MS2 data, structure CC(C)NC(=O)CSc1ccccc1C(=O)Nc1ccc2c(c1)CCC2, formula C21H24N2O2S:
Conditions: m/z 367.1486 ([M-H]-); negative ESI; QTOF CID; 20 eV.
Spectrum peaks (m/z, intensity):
large [above 30% of base peak] at m/z 149.0064 [C8H5OS-] 234.0594 [C12H12NO2S-].
medium [5-30%] at m/z 132.0819 [C9H10N-].
small [below 5%] at m/z 100.0769 [C5H10NO-].
CCS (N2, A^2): 193.0
